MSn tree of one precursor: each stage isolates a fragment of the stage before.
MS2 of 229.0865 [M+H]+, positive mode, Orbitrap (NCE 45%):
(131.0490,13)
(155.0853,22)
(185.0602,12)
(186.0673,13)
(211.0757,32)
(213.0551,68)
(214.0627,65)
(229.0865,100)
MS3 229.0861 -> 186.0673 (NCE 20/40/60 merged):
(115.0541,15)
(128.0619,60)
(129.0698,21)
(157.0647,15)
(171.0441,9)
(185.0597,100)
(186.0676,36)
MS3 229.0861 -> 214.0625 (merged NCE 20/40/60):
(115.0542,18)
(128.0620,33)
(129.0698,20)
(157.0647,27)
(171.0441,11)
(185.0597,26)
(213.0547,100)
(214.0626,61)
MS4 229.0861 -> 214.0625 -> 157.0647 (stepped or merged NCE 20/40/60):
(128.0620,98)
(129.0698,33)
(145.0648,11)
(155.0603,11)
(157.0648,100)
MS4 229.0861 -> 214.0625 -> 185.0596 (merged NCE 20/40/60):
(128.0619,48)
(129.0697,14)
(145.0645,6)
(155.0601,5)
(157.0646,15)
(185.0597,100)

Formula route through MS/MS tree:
C14H13O3+ -(C2H3O)-> C12H10O2+
C14H13O3+ -(CH3)-> C13H10O3+ -(C2HO2)-> C11H9O+
C14H13O3+ -(CH3)-> C13H10O3+ -(CHO)-> C12H9O2+
Which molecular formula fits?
C14H12O3
Molecular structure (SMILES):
CC1(C)C=Cc2cc3ccc(=O)oc3cc2O1
Substance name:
Xanthyletin
